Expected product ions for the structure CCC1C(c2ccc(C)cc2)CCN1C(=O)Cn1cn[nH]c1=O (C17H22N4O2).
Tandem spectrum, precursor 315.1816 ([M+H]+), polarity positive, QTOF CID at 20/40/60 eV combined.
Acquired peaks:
BEGIN PEAKS
131.0859	1.00 (C10H11+)
173.1328	0.49 (C13H17+)
105.0703	0.29 (C8H9+)
126.0302	0.24 (C4H4N3O2+)
91.0546	0.21 (C7H7+)
315.1821	0.20 (C17H23N4O2+)
98.0354	0.17 (C3H4N3O+)
116.0623	0.11 (C9H8+)
190.1599	0.08 (C13H20N+)
129.0699	0.07 (C10H9+)
143.0567	0.07 (C4H7N4O2+)
119.0860	0.06 (C9H11+)
END PEAKS
CCS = 179.4
